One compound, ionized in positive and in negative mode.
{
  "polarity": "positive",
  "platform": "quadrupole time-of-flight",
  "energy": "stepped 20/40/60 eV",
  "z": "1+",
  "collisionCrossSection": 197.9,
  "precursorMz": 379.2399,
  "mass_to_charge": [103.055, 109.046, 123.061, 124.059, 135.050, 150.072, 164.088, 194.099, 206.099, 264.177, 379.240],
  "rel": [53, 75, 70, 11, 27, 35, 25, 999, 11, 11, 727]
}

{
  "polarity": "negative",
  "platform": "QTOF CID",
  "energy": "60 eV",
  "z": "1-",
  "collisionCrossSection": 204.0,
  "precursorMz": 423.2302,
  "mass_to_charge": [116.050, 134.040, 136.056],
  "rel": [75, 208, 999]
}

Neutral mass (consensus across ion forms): 378.2326 from 379.2399 as [M+H]+; 378.2320 from 423.2302 as [M+HCOO]-
{"formula": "C21H31FN2O3", "fragments": "from the [M+H]+ precursor, 194.099 C11H13FNO+; 150.072 C9H9FN+; 109.046 C7H6F+", "smiles": "CC(C)CC1CC(NC(=O)C(c2cccc(F)c2)N2CCOCC2)CCO1"}
